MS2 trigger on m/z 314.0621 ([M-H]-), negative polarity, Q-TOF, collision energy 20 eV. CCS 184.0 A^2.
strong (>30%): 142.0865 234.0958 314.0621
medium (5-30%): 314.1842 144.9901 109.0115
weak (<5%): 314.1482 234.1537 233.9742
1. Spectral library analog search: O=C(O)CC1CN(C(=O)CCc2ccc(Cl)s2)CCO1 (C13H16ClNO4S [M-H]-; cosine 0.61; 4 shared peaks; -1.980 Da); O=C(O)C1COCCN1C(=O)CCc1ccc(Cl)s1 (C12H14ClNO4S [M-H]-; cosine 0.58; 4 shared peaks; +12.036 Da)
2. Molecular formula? C14H18ClNO3S
3. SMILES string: CC1C(C(=O)O)CCCN1C(=O)CCc1cc(Cl)cs1
